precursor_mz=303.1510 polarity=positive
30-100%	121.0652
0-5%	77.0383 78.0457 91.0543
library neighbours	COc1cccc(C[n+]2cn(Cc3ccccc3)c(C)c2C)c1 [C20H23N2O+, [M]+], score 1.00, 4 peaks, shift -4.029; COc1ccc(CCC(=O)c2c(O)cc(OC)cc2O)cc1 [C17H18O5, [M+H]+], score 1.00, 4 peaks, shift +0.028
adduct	[M+H]+
candidate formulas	C14H20F2N2O3 (-1.6 ppm), C17H19FN2O2 (+2.2 ppm), C9H18N8O4 (-4.6 ppm), C11H21F3N2O4 (-5.4 ppm), C10H24F2N4S2 (+8.9 ppm); 30 CHNOPSFCl formulas within 10 ppm
formula	C17H19FN2O2
diagnostic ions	121.0652 = methoxybenzyl; 91.0543 = benzyl/tropylium; 77.0383 = phenyl
smiles	COc1ccc(CN(C)C(=O)NCc2ccccc2F)cc1
instrument	Bruker timsTOF Pro 2
collision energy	40 eV
ccs	167.1
